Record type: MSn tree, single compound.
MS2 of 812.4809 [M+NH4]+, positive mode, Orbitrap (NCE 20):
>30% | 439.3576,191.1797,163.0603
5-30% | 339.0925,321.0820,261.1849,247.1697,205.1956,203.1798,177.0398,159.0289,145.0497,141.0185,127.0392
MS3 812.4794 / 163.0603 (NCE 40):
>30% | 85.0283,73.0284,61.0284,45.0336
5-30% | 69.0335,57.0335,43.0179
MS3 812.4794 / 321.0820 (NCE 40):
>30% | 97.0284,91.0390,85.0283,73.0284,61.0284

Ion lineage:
C42H70NO14+, minus C36H59NO9 gives C6H11O5+
C42H70NO14+, minus C30H53NO4 gives C12H17O10+
Give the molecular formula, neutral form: C42H66O14. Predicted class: Lipids and lipid-like molecules > Prenol lipids > Terpene glycosides. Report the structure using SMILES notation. CC1(C)CCC2(C(=O)O)CCC3(C)C(=CCC4C5(C)CCC(OC6OC(C(=O)O)C(O)C(OC7OC(CO)C(O)C(O)C7O)C6O)C(C)(C)C5CCC43C)C2C1. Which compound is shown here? Calenduloside G.
